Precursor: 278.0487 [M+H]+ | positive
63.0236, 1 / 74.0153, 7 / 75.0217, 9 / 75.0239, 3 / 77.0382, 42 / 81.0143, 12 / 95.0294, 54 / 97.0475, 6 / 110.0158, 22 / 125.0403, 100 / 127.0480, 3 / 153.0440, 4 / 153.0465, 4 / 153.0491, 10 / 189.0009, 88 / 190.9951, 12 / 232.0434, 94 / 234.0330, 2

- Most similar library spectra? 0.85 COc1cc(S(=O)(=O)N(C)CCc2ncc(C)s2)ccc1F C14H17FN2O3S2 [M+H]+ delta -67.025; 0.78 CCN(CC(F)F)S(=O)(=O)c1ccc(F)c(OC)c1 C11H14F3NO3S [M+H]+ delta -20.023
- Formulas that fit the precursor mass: C10H12FNO5S (-2.2 ppm), C8H18Cl2NO3P (+4.6 ppm), C14H12FNS2 (+6.9 ppm), C7H16ClNO6S (+9.9 ppm); 37 CHNOPSFCl formulas within 10 ppm
- State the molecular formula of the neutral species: C10H12FNO5S
- Proposed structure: COc1cc(S(=O)(=O)N(C)CC(=O)O)ccc1F
- MS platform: Bruker timsTOF Pro 2
- Collision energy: 20/40/60 eV combined
- CCS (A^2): 153.6
